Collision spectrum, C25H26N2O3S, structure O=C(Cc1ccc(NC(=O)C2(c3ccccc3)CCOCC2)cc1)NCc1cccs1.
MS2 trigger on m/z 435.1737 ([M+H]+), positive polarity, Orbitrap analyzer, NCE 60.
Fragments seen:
161.0961   16
143.0855   19
131.0854   34
117.0697   20
106.0649   8
105.0696   22
97.0104   100
91.0539   44
